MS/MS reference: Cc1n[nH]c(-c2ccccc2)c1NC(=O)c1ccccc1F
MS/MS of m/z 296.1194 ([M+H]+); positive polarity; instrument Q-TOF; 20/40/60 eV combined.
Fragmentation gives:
**Big peaks (over 30%)** 95.0296 123.0253 296.1199
**Mid-size peaks (5 to 30%)** 75.0235 157.0770
**Small peaks (up to 5%)** 74.0158 127.0550 128.0619 278.1095
Collision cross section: 170.9
